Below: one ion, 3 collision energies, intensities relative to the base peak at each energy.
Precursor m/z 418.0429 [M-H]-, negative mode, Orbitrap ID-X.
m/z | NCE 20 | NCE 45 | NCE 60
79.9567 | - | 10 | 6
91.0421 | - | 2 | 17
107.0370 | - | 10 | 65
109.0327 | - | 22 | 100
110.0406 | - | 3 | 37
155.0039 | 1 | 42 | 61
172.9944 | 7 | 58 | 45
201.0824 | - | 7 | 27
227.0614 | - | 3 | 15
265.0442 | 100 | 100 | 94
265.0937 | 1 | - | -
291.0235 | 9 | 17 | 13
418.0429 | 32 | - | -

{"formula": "C19H15ClFN3O3S", "smiles": "O=C(Nc1ccc(Cl)cc1)Nc1ccc(S(=O)(=O)Nc2ccc(F)cc2)cc1"}
